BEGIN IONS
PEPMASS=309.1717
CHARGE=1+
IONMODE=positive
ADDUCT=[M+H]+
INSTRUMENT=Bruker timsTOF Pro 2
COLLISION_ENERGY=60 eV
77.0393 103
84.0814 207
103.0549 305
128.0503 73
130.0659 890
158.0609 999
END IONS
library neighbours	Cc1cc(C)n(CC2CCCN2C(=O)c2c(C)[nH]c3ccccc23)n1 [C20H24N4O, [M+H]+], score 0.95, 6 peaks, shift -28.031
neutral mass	308.1637
formula	C18H20N4O
name	2-methyl-3-[3-(1H-pyrazol-1-yl)piperidine-1-carbonyl]-1H-indole
smiles	Cc1[nH]c2ccccc2c1C(=O)N1CCCC(n2cccn2)C1
